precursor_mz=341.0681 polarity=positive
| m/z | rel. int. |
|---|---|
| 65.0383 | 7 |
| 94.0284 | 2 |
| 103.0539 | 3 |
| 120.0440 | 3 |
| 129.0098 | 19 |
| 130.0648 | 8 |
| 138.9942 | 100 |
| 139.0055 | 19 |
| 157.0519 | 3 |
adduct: [M+H]+
candidate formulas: C15H17Cl2F3O (-0.1 ppm), C18H13ClN2O3 (-1.9 ppm), C12H13F4N2O3P (+2.4 ppm), C13H16ClF3N2OS (-4.6 ppm); 55 CHNOPSFCl formulas within 5 ppm
formula: C18H13ClN2O3
precursor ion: C18H14ClN2O3+
fragments: 138.9942 C7H4ClO+, 65.0383 C5H5+
rdbe: 13
smiles: O=C(c1cccc(Cl)c1)N1N=C(c2ccco2)CC1c1ccco1
instrument: Orbitrap ID-X
collision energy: 60% (normalized)
